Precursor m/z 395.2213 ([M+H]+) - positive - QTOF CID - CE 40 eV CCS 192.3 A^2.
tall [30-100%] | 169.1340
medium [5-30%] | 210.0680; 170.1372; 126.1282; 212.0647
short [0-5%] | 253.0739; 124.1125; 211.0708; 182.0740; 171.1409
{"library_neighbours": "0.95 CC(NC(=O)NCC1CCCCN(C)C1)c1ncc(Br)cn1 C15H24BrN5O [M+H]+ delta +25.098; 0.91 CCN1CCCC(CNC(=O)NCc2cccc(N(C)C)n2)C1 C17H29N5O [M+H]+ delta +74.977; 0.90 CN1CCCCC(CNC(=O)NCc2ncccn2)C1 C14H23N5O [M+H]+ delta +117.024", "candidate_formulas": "C23H32F2OS (-0.4 ppm), C20H31ClN4O2 (+1.2 ppm), C13H30N8O4S (+7.5 ppm), C10H26F4N10O2 (-9.2 ppm); 65 CHNOPSFCl formulas within 10 ppm", "formula": "C20H31ClN4O2", "smiles": "CN1CCCCC(CNC(=O)NCc2cc(Cl)ccc2N2CCOCC2)C1"}
